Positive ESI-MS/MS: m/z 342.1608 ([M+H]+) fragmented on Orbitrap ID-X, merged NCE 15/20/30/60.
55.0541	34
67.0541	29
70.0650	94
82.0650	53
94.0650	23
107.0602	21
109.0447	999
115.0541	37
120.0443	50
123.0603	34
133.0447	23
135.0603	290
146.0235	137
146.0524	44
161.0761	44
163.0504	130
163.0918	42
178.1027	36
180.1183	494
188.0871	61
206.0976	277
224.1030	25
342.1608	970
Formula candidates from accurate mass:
C19H20FN3O2 (-1.3 ppm), C22H19N3O (+2.1 ppm), C14H20F5N3O (+2.6 ppm), C15H29Cl2NO3 (+3.1 ppm); 24 CHNOPSFCl formulas within 5 ppm
Determine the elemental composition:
C19H20FN3O2
Proposed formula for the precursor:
C19H21FN3O2+
Substructure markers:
109.0447 = fluorobenzyl; 70.0650 = pyrrolinium (proline/pyrrolidine immonium)
Give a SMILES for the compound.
NC(=O)c1ccc(NC(=O)N2CCCC2Cc2ccc(F)cc2)cc1
